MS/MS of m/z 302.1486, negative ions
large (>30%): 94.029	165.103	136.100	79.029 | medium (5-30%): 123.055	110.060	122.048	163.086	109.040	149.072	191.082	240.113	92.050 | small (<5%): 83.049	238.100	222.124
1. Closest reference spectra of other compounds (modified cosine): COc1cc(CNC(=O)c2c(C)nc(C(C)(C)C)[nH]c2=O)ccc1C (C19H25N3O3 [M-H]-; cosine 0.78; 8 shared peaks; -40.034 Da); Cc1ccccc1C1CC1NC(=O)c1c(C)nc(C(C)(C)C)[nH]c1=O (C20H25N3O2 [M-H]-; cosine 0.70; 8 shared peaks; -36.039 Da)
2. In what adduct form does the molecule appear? [M-H]-
3. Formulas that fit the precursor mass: C9H18FN9O2 (-2.9 ppm), C17H19F2N3 (+3.9 ppm), C11H22ClN7O (-5.1 ppm), C13H25ClF3NO (-5.9 ppm), C16H21N3O3 (-8.0 ppm); 20 CHNOPSFCl formulas within 10 ppm
4. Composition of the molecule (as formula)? C16H21N3O3
5. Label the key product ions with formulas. 165.103 C9H13N2O-; 94.029 C5H4NO-; 79.029 C4H3N2-
6. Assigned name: 2-tert-butyl-N-[(furan-2-yl)methyl]-N,4-dimethyl-6-oxo-1,6-dihydropyrimidine-5-carboxamide
7. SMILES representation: Cc1nc(C(C)(C)C)[nH]c(=O)c1C(=O)N(C)Cc1ccco1
8. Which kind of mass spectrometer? Bruker timsTOF Pro 2
9. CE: 60 eV
10. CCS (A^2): 189.7
